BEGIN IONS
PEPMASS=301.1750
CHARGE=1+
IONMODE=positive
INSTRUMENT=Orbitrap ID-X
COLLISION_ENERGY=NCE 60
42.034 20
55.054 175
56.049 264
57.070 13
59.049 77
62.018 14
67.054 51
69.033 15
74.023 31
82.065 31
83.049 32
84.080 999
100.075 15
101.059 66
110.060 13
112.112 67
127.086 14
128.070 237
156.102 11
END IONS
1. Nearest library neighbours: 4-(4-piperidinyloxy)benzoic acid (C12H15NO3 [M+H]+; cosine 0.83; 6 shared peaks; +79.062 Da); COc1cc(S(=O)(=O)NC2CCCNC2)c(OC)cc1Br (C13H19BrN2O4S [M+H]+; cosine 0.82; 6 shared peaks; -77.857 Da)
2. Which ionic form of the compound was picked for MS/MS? [M+H]+
3. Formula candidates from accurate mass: C17H29ClS (-0.4 ppm), C14H24N2O5 (-2.7 ppm), C10H20F4N6 (-2.8 ppm), C14H27ClF2O2 (+3.2 ppm); 10 CHNOPSFCl formulas within 5 ppm
4. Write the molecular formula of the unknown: C14H24N2O5
5. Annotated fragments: 128.070 C6H10NO2+, 112.112 C7H14N+, 101.059 C5H9O2+, 84.080 C5H10N+, 67.054 C5H7+, 59.049 C3H7O+, 56.049 C3H6N+, 55.054 C4H7+
6. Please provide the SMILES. CCOC(=O)N1CCC(NC(=O)CC(C)CC(=O)O)CC1
